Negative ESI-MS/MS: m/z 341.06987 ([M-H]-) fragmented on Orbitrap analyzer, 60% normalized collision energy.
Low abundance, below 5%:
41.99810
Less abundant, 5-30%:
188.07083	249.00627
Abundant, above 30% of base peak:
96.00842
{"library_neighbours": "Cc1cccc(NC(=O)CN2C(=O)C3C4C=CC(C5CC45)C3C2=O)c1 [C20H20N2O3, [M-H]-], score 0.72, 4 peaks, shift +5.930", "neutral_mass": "342.0771", "formula": "C18H15ClN2O3", "precursor_ion": "C18H14ClN2O3-", "fragments": "249.00627 C11H6ClN2O3-; 188.07083 C11H10NO2-; 96.00842 C4H2NO2-", "smiles": "O=C(NN1C(=O)C2C3C=CC(C4CC34)C2C1=O)c1ccc(Cl)cc1"}
